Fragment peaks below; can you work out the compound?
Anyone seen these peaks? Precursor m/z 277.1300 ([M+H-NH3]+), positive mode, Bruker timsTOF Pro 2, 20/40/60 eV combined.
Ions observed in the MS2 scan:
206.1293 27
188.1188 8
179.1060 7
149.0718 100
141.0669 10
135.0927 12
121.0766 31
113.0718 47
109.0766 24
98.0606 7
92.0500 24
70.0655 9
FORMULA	C13H19N5O3
GROUPS	amide, tertiary amine, urea, pyridine
SMILES	Cc1cccc(NC(=O)CN(C)C(C)C(=O)NC(N)=O)n1
